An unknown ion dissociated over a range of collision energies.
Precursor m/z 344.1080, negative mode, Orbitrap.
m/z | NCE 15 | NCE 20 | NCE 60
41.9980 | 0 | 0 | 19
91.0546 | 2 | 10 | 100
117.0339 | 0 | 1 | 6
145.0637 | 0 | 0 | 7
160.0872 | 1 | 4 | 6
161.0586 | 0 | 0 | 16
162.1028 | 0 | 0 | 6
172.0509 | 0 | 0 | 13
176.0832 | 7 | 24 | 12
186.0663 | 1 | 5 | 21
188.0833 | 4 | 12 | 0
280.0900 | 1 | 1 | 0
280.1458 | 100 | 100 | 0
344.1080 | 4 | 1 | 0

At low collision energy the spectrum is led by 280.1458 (C17H18N3O-); at high energy, 91.0546 (C7H7-) takes over.
adduct: [M-H]-
formula: C17H19N3O3S
smiles: Cc1cc2c(cc1NC(=O)Cc1ccccc1)N(C)S(=O)(=O)N2C
